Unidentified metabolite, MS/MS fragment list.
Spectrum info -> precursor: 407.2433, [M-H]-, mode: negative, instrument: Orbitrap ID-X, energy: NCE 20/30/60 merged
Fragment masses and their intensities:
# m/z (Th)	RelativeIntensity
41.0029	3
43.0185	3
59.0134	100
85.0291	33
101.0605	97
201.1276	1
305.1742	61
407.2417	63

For [M-H]- the neutral molecule weighs 407.2433 + 1.0073 = 408.2506.
There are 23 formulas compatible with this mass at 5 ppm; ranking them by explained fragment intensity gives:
C21H38F2O3S -1.0 ppm, 100%
C17H37N4O5P +1.0 ppm, 100%
C23H36O6 -1.5 ppm, 100%
C24H32N4O2 -4.8 ppm, 100%
Tie-break: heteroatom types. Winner C23H36O6 (-1.5 ppm, RDBE 6); runner-up C24H32N4O2 needs more element kinds.
Major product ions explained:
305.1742 C18H25O4-, loss of C5H10O2
101.0605 C5H9O2-, loss of C18H26O4
85.0291 C4H5O2-, loss of C19H30O4
59.0134 C2H3O2-, loss of C21H32O4; acetate or sugar cross-ring ion
Product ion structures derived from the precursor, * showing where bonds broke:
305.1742 *C1CCC=C2C=CC(C)C(CCC(O)CC(O)CC(=O)O)C21
101.0605 *OC(=O)C(C)CC
59.0134 *CC(=O)O
It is Mevinic acid, C23H36O6; SMILES string CCC(C)C(=O)OC1CCC=C2C=CC(C)C(CCC(O)CC(O)CC(=O)O)C21.
Classification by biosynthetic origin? Polyketides; Cyclic polyketides
Anyone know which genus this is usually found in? Penicillium
